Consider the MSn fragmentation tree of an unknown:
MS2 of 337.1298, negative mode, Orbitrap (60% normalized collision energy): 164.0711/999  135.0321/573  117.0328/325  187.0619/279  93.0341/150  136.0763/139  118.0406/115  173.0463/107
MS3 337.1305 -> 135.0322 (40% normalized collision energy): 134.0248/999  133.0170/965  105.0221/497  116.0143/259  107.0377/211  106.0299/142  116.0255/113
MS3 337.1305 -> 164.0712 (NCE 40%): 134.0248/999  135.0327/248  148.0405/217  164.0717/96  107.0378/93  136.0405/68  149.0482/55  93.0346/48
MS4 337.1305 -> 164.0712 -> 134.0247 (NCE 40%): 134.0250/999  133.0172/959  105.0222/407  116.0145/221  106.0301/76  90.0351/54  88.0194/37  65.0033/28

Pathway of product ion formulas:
C18H17N4O3- -(C9H7N3O)-> C9H10NO2- -(C2H6)-> C7H4NO2-
adduct	[M-H]-
formula	C18H18N4O3
smiles	CCN(Cc1ccc2c(c1)OCCO2)C(=O)c1cnc2nc[nH]c2c1
